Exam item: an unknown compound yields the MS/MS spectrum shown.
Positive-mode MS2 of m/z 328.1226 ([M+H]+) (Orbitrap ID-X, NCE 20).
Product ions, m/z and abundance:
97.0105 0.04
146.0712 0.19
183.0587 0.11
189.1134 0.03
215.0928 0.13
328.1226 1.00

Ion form [M+H]+; neutral M computed as 328.1226 - 1.0073 = 327.1153.
Formula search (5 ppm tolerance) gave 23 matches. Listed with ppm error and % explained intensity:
C16H17N5OS -0.2 ppm, 100%
C8H19ClFN9S -1.1 ppm, 62%
C13H15F2N5O3 +3.1 ppm, 71%
C13H18FN5O2S -3.7 ppm, 100%
Fragment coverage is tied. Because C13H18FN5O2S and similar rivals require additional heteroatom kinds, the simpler C16H17N5OS is chosen (-0.2 ppm; RDBE 11).
Assigned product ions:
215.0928 C11H11N4O+, loss of C5H7NS
183.0587 C8H11N2OS+, loss of C8H7N3
146.0712 C8H8N3+, loss of C8H10N2OS
97.0105 C5H5S+, loss of C11H13N5O
Fragment-to-structure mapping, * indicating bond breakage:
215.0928 *C(=O)NCCn1cc(-c2ccncc2)cn1
183.0587 *CCNC(=O)NCc1cccs1
146.0712 *n1cc(-c2ccncc2)cn1
97.0105 *Cc1cccs1
Hence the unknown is O=C(NCCn1cc(-c2ccncc2)cn1)NCc1cccs1, corresponding to C16H17N5OS.
